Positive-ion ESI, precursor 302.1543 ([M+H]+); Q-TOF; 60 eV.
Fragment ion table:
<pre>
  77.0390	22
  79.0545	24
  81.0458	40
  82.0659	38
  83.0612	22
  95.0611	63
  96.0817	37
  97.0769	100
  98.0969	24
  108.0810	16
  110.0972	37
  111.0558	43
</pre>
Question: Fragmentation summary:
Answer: 110.0972 C7H12N+; 97.0769 C5H9N2+; 95.0611 C5H7N2+; 82.0659 C5H8N+; 81.0458 C4H5N2+
Question: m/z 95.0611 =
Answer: C5H7N2+
Question: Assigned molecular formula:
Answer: C13H23N3O3S
Question: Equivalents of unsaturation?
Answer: 4
Question: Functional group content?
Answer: alcohol, sulfonamide, pyrazole
Question: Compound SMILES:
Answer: Cc1cnn(C)c1S(=O)(=O)N1CCCC(CCO)CC1
Question: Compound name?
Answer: 2-{1-[(1,4-dimethyl-1H-pyrazol-5-yl)sulfonyl]azepan-4-yl}ethan-1-ol
